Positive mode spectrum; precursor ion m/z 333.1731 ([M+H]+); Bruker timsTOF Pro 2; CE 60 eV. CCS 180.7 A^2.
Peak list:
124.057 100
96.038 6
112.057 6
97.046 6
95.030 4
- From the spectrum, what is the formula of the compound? C17H21FN4O2
- Connectivity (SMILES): CC(C)N(CC(=O)Nc1ccc(F)cc1)Cc1noc(C2CC2)n1
- Identified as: 2-{[(5-cyclopropyl-1,2,4-oxadiazol-3-yl)methyl](propan-2-yl)amino}-N-(4-fluorophenyl)acetamide
